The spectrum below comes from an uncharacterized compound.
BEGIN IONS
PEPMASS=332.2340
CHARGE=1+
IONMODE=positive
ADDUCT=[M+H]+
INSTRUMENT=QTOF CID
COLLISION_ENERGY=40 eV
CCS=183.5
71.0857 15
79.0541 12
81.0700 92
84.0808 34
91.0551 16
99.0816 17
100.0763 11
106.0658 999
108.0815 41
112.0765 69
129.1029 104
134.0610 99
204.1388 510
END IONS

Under [M+H]+, neutral M equals 332.2340 - 1.0073 = 331.2267 Da.
Considering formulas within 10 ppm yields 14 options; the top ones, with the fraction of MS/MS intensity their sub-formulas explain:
C19H29N3O2 +2.3 ppm, 67%
C12H26FN9O +6.9 ppm, 62%
C24H29N -9.9 ppm, 53%
The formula C19H29N3O2 best accounts for the observed fragments, at +2.3 ppm and RDBE 7.
So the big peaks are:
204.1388 C13H18NO+, loss of C6H12N2O
134.0610 C8H8NO+, loss of C11H22N2O
129.1029 C6H13N2O+, loss of C13H17NO
106.0658 C7H8N+, loss of C12H22N2O2
81.0700 C6H9+, loss of C13H21N3O2
These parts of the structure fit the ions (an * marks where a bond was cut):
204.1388 *Cc1ccccc1NC(=O)CCC(C)C
129.1029 *N1CCCC(C(N)=O)C1
106.0658 *Cc1ccccc1N*
The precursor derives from 1-{[2-(4-methylpentanamido)phenyl]methyl}piperidine-3-carboxamide (C19H29N3O2), SMILES C1CC(C(N)=O)CN(Cc2ccccc2NC(=O)CCC(C)C)C1.
